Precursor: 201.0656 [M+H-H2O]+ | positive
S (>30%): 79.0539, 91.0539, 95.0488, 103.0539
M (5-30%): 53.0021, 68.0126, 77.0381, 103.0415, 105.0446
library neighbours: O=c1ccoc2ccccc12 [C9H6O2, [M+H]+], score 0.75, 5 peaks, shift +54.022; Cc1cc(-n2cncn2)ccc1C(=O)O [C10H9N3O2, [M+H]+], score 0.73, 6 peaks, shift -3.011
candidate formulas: C9H12F2N2S (-0.2 ppm), C11H10N2O3 (-1.2 ppm), C7H14F3O2P (+2.5 ppm), C6H11ClN6O (+2.8 ppm), C6H10F4N2O2 (+4.8 ppm); 6 CHNOPSFCl formulas within 5 ppm
formula: C11H10N2O3
fragments: 91.0539 C7H7+; 79.0539 C6H7+; 77.0381 C6H5+
rdbe: 8
smiles: Cc1ccc(-n2[nH]c(C(=O)O)cc2=O)cc1
instrument: Orbitrap ID-X
collision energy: 60% (normalized)
